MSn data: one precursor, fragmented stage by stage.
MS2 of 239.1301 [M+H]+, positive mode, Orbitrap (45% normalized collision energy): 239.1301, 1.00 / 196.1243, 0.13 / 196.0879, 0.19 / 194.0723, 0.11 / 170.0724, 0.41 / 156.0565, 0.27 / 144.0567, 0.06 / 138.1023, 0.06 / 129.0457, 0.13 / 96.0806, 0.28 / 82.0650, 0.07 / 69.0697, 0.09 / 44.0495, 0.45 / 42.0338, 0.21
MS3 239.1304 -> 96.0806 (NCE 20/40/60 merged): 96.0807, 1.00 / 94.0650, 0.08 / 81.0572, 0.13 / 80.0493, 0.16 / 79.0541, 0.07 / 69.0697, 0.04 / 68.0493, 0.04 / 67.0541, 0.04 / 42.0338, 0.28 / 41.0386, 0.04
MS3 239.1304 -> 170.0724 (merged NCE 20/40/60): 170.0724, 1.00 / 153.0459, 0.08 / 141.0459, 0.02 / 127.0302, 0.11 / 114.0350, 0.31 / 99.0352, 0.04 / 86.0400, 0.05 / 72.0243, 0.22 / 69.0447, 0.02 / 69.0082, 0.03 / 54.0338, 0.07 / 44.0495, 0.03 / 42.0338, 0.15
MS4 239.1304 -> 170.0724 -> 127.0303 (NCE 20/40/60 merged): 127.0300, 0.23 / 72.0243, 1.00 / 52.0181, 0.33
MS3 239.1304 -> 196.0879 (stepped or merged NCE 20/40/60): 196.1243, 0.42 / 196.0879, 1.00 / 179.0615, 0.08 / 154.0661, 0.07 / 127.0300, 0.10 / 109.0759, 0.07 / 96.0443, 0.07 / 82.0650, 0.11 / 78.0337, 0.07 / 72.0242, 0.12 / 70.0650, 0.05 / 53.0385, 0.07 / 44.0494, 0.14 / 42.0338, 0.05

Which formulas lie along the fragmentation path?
C11H16FN4O+ -(C5H6FN3O)-> C6H10N+
C11H16FN4O+ -(C4H7N)-> C7H9FN3O+ -(C2H5N)-> C5H4FN2O+
C11H16FN4O+ -(C2H5N)-> C9H11FN3O+
- Elemental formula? C11H15FN4O
- Structure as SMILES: Cc1nc(N2CC3CNCC3C2)[nH]c(=O)c1F
